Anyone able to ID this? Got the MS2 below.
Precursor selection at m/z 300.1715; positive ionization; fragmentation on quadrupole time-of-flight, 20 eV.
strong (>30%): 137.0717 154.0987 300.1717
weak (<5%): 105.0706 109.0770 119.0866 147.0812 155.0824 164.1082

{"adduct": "[M+H]+", "neutral_mass": "299.1634", "fragments": "164.1082 C10H14NO+; 154.0987 C7H12N3O+; 137.0717 C7H9N2O+; 119.0866 C9H11+; 109.0770 C6H9N2+", "formula": "C17H21N3O2", "groups": "amide; benzene ring; imidazole", "smiles": "Cc1ccccc1CCC(=O)NC1(c2ncc[nH]2)CCOC1"}
